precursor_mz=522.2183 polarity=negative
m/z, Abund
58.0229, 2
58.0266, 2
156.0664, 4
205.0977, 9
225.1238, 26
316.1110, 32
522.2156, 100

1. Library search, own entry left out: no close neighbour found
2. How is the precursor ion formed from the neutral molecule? [M-H]-
3. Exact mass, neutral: 523.2253
4. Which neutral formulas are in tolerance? C27H33N5O4S (+0.5 ppm), C22H33F4N5O3S (+3.0 ppm), C19H32ClF2N9O4 (+4.2 ppm), C25H30FN9OS (-4.3 ppm); 151 CHNOPSFCl formulas within 5 ppm
5. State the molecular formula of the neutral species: C27H33N5O4S
6. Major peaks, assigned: 316.1110 C16H18N3O2S-, 225.1238 C11H17N2O3-, 205.0977 C11H13N2O2-, 156.0664 C7H10NO3-
7. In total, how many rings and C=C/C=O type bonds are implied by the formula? 14
8. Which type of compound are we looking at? Organic acids and derivatives > Carboxylic acids and derivatives > Amino acids, peptides, and analogues
9. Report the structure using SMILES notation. Cc1ncsc1-c1ccc(CNC(=O)C2CC(O)CN2C(=O)C(NC(=O)C2(C#N)CC2)C(C)(C)C)cc1
10. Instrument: Orbitrap ID-X
11. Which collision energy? 20% (normalized)
